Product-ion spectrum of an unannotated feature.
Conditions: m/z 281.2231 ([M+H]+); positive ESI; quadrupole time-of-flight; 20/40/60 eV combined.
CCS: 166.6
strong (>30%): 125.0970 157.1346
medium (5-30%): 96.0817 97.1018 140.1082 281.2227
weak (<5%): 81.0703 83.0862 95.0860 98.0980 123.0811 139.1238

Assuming [M+H]+, subtracting the adduct gives 281.2231 - 1.0073 = 280.2158 Da for the neutral.
A 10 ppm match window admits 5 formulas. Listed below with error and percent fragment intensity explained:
C9H28N8S +0.2 ppm, 6%
C16H28N2O2 +2.7 ppm, 99%
C11H29ClN6 +5.7 ppm, 0%
C9H25FN8O +8.2 ppm, 48%
Final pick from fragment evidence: C16H28N2O2, at +2.7 ppm, RDBE 4.
Observed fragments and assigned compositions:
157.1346 C8H17N2O+, loss of C8H12O
140.1082 C8H14NO+, loss of C8H15NO
139.1238 C8H15N2+, loss of C8H14O2
125.0970 C8H13O+, loss of C8H16N2O
98.0980 C6H12N+, loss of C10H17NO2
97.1018 C7H13+, loss of C9H16N2O2
96.0817 C6H10N+, loss of C10H19NO2
Here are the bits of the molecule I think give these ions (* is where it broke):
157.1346 *N1CCCC(CC(N)=O)CC1
125.0970 *C(=O)C1C(C)(C)C1(C)C
98.0980 *C1CCCN(*)CC1
97.1018 *C1C(C)(C)C1(C)C
Here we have 2-[1-(2,2,3,3-tetramethylcyclopropanecarbonyl)azepan-4-yl]acetamide, C16H28N2O2, whose SMILES is CC1(C)C(C(=O)N2CCCC(CC(N)=O)CC2)C1(C)C.
